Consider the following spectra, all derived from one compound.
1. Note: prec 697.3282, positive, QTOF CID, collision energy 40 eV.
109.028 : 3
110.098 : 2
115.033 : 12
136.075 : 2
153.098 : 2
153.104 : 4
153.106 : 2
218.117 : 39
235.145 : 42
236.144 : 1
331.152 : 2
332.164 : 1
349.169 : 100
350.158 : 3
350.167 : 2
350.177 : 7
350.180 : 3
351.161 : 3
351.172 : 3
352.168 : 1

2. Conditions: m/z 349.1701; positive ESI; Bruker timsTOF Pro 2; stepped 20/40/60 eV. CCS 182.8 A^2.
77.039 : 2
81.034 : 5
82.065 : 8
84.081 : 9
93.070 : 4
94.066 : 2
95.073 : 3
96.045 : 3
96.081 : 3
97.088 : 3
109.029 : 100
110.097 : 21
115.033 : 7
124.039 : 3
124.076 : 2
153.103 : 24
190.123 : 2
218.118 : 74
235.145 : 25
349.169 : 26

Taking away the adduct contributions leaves 348.1605 from 697.3282 as [2M+H]+; 348.1628 from 349.1701 as [M+H]+.
Question: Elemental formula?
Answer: C17H24N4O2S
Question: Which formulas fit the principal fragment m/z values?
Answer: from the [M+H]+ precursor, 235.145 C13H19N2O2+, 218.118 C13H16NO2+, 153.103 C8H13N2O+, 110.097 C7H12N+, 109.029 C6H5O2+
Question: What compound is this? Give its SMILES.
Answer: CC(N)C1CCCN(C(=O)c2ccc(CSc3nccn3C)o2)C1
